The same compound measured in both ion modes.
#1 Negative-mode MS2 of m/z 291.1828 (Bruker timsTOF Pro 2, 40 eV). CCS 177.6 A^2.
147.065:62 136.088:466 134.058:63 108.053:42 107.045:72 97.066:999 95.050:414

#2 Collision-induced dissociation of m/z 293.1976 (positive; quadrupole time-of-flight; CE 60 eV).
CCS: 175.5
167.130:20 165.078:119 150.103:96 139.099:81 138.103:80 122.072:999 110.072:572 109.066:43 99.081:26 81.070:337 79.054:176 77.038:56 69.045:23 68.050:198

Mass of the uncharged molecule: 292.1901 from 291.1828 as [M-H]-; 292.1903 from 293.1976 as [M+H]+.
Which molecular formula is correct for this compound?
C15H24N4O2
Which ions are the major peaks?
from the [M+H]+ precursor, 122.072 C6H8N3+; 110.072 C5H8N3+; 81.070 C6H9+; 79.054 C6H7+; 68.050 C4H6N+
Deduced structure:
Cn1c(CNC(=O)C2(O)CCCCC2)nnc1C1CCC1
